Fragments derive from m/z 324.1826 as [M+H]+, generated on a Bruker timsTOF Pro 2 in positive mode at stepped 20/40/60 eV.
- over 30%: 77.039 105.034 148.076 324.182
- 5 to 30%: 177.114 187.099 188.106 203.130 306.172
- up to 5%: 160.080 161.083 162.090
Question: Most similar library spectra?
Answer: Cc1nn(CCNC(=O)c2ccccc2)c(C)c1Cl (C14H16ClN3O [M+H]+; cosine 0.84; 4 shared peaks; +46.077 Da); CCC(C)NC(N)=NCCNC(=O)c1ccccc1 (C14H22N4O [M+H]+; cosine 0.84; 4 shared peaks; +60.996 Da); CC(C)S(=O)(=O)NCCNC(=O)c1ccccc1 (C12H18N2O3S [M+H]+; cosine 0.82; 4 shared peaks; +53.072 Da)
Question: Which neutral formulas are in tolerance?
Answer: C18H21N5O (+2.2 ppm), C17H26ClN3O (-3.5 ppm), C14H29NO5S (-4.1 ppm), C16H31Cl2NO (-9.1 ppm); 22 CHNOPSFCl formulas within 10 ppm
Question: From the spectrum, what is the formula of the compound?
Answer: C18H21N5O
Question: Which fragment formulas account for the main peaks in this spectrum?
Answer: 306.172 C18H20N5+; 203.130 C11H15N4+; 148.076 C9H10NO+; 105.034 C7H5O+; 77.039 C6H5+
Question: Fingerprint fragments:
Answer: 105.034 = benzoyl; 77.039 = phenyl
Question: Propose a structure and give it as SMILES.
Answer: CCc1nnc(NCCNC(=O)c2ccccc2)c(C#N)c1CC
